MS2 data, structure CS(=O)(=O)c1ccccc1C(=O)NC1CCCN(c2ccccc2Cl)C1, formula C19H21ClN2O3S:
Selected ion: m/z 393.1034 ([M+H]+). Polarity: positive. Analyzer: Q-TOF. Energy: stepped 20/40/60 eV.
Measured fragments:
111.0000, 3.9 C6H4Cl+; 130.0656, 4.0 C9H8N+; 138.0109, 17.2 C7H5ClN+; 140.0265, 15.4 C7H7ClN+; 152.0266, 5.8 C8H7ClN+; 166.0421, 12.2 C9H9ClN+; 182.0274, 5.9 C8H8NO2S+; 183.0115, 60.3 C8H7O3S+; 194.0735, 90.4 C11H13ClN+; 266.0849, 24.7 C13H16NO3S+; 393.1039, 100.0 C19H22ClN2O3S+
CCS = 184.7
